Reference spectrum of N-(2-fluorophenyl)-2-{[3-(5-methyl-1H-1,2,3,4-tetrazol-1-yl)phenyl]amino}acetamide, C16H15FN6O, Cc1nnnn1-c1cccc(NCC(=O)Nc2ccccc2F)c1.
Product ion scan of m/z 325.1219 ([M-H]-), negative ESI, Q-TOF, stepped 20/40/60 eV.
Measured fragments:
90.035 = 18 <C6H4N->, 110.042 = 100 <C6H5FN->, 116.038 = 5, 117.046 = 4 <C7H5N2->, 118.030 = 42 <C7H4NO->, 131.061 = 6 <C8H7N2->, 144.057 = 11, 145.041 = 10 <C8H5N2O->, 145.065 = 39, 155.049 = 10, 156.057 = 8, 158.072 = 33, 160.089 = 5, 170.072 = 7, 233.082 = 4, 262.098 = 7, 277.109 = 13, 297.115 = 5, 305.115 = 9 <C16H13N6O->, 325.122 = 54 <C16H14FN6O->
CCS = 181.1
